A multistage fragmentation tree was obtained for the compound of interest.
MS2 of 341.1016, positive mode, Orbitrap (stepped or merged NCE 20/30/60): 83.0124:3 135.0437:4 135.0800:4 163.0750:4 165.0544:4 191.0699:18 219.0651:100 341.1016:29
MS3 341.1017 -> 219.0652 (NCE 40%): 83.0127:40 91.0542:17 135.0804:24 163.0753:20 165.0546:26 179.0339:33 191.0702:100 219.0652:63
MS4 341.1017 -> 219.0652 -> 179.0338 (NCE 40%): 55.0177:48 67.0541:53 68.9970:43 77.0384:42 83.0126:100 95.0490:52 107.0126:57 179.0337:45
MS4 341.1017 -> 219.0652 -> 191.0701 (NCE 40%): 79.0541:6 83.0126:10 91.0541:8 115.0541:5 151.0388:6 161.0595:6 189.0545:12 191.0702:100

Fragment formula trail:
C19H17O6+ -(C7H6O2)-> C12H11O4+ -(C3H4)-> C9H7O4+
C19H17O6+ -(C7H6O2)-> C12H11O4+ -(CO)-> C11H11O3+
Question: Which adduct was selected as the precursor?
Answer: [M+H]+
Question: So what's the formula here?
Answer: C19H16O6
Question: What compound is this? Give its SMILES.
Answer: Cc1c(O)c(C)c2occ(Cc3ccc4c(c3)OCO4)c(=O)c2c1O
Question: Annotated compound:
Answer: Methylophiopogonone A
Question: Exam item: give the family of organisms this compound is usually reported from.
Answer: Asparagaceae
